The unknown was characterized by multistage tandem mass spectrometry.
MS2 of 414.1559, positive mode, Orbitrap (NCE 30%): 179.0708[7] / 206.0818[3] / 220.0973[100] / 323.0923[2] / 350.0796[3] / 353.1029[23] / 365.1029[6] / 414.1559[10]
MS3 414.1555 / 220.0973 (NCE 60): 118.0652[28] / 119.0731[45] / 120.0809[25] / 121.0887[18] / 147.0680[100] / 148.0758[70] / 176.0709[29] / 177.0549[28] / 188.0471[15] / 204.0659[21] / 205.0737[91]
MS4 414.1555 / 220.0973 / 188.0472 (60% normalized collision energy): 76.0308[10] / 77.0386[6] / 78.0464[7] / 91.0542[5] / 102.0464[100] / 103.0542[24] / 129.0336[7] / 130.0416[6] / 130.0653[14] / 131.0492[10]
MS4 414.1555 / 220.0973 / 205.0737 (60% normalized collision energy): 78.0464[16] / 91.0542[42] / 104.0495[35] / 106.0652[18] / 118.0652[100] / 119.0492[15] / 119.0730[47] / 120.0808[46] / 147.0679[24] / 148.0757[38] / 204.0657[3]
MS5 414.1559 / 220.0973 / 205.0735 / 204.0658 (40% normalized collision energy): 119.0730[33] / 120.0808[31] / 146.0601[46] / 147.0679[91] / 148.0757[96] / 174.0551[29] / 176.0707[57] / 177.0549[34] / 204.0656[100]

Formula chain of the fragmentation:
C22H24NO7+, minus C10H10O4 gives C12H14NO3+, minus CH6N gives C11H8O3+
C22H24NO7+, minus C10H10O4 gives C12H14NO3+, minus CH3 gives C11H11NO3+, minus H gives C11H10NO3+
ADDUCT	[M+H]+
FORMULA	C22H23NO7
CLASS	Alkaloids and derivatives / Phthalide isoquinolines
NAME	Gnoscopine
SMILES	COc1c2c(cc3c1C(C1OC(=O)c4c1ccc(OC)c4OC)N(C)CC3)OCO2
REPORTED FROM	Papaver somniferum, Papaver rhoeas, Papaver guerlekense, among others
